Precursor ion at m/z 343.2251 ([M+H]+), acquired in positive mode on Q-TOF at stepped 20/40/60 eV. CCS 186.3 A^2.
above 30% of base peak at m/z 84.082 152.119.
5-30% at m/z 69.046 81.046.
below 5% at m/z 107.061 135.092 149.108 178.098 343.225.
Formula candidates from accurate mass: C18H26N6O (+3.0 ppm), C23H28F2 (+5.6 ppm), C14H32ClFN4O2 (-5.7 ppm), C13H26F4N6 (+6.8 ppm), C19H31FO4 (-8.2 ppm); 25 CHNOPSFCl formulas within 10 ppm. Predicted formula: C18H26N6O. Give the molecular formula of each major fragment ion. 152.119 C8H14N3+; 84.082 C5H10N+; 69.046 C3H5N2+. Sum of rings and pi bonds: 9. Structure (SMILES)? c1(C2CCCCN2C(=O)NCc2ccn(C3CCCC3)n2)ncc[nH]1.
